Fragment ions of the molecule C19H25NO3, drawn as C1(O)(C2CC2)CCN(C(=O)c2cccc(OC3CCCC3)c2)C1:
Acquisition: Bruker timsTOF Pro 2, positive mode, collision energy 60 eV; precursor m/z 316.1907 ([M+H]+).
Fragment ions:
mz 65.0387 abund 13 <C5H5+>; mz 93.0338 abund 100 <C6H5O+>; mz 121.0289 abund 52 <C7H5O2+>
CCS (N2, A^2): 184.3
